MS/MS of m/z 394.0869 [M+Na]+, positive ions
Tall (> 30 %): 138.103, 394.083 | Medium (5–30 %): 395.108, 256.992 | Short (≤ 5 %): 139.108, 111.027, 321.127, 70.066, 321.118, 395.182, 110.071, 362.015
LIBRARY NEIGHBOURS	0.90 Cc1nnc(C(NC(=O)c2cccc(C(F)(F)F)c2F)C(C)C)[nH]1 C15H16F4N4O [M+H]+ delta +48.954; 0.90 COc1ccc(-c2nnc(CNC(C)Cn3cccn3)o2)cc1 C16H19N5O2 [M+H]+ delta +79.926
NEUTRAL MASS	371.0973
FORMULA	C15H21N3O4S2
GROUPS	sulfone, sulfonamide, benzene ring, pyrazole
SMILES	CCn1nc(C)c(NS(=O)(=O)c2cc(S(C)(=O)=O)ccc2C)c1C
INSTRUMENT	Bruker timsTOF Pro 2
COLLISION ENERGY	stepped 20/40/60 eV
CCS	182.0
